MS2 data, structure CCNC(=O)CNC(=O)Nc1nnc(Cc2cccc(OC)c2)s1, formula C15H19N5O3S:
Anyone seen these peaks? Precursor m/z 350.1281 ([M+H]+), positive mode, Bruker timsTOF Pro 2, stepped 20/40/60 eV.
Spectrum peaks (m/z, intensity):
DOMINANT (>30%): 248.0493 [C11H10N3O2S+], 103.0874 [C4H11N2O+], 121.0657 [C8H9O+]. INTERMEDIATE (5-30%): 139.9922 [C4H2N3OS+], 91.0547 [C7H7+], 85.9699, 250.0468, 147.0689. MINOR (<5%): 69.0091 [C2HN2O+], 77.0392 [C6H5+], 305.0701 [C13H13N4O3S+], 83.9903 [C3H2NS+].
